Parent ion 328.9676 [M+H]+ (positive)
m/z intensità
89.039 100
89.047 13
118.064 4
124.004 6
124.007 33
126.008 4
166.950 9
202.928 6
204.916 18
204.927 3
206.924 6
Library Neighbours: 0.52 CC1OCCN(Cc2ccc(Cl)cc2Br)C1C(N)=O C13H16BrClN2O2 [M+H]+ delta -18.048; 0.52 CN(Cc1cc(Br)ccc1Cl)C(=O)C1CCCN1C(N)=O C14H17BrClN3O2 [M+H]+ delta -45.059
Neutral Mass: 327.9614
Formula: C12H10BrClN2O2
Rdbe: 8
Smiles: O=C(Cc1ccon1)NCc1ccc(Br)cc1Cl
Instrument: Bruker timsTOF Pro 2
Collision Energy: 60 eV
Ccs: 164.4
